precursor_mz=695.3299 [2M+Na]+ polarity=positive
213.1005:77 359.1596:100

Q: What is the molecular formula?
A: C18H20N6O
Q: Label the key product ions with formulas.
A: 359.1596 C18H20N6NaO+, 213.1005 C11H14N2NaO+
Q: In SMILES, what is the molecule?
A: CN(C)C(=O)Cc1ccccc1NCc1nnnn1-c1ccccc1
Q: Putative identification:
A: N,N-dimethyl-2-(2-{[(1-phenyl-1H-1,2,3,4-tetrazol-5-yl)methyl]amino}phenyl)acetamide
Q: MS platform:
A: Bruker timsTOF Pro 2
Q: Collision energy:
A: 40 eV
Q: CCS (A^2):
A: 259.6
